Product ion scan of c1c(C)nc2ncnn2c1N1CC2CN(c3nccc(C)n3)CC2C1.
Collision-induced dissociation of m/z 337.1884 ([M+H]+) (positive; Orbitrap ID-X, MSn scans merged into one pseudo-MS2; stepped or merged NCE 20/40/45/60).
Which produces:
peak_mz=66.034 | intensity=15 | label=C4H4N+; peak_mz=93.045 | intensity=15 | label=C5H5N2+; peak_mz=111.055 | intensity=11; peak_mz=135.066 | intensity=51 | label=C6H7N4+; peak_mz=136.087 | intensity=15 | label=C7H10N3+; peak_mz=160.087 | intensity=46 | label=C9H10N3+; peak_mz=162.077 | intensity=8 | label=C7H8N5+; peak_mz=337.188 | intensity=100 | label=C17H21N8+
